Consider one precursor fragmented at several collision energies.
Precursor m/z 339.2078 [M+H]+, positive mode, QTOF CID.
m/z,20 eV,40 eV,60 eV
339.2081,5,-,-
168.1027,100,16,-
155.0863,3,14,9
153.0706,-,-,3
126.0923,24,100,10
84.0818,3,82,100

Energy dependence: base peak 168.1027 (C9H14NO2+) at low CE -> 84.0818 (C5H10N+) at high CE.
FRAGMENTS	168.1027 C9H14NO2+, 155.0863 C12H11+, 126.0923 C7H12NO+, 84.0818 C5H10N+
FORMULA	C21H26N2O2
SMILES	CC(=O)N1CCCCC1CC(=O)NCCc1cccc2ccccc12
